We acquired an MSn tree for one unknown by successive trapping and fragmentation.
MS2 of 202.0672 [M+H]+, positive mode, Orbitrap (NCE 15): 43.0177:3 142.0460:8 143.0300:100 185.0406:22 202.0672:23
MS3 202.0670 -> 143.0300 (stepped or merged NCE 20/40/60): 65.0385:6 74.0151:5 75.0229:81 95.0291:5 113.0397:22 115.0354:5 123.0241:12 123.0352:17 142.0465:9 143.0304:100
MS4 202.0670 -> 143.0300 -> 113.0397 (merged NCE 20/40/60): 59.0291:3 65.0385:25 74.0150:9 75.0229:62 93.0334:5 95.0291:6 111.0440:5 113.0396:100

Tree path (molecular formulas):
C9H10F2NO2+ -(C2H5NO)-> C7H5F2O+
1. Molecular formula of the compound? C9H9F2NO2
2. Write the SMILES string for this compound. C(=O)(O)CC(N)c1c(F)cccc1F
